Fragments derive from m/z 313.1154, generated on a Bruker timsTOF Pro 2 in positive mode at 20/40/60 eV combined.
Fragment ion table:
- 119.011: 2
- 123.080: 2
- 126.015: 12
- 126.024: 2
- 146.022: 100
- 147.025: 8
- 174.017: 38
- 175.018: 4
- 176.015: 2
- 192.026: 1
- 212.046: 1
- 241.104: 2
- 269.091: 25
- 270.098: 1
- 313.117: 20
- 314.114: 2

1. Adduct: [M+H-H2O]+
2. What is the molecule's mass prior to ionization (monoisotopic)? 330.1191
3. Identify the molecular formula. C15H17F3N2O3
4. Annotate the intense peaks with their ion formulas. 269.091 C13H12F3N2O+; 174.017 C7H3F3NO+; 146.022 C6H3F3N+
5. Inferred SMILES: O=C(O)CCC1CCCN(C(=O)c2ncccc2C(F)(F)F)C1
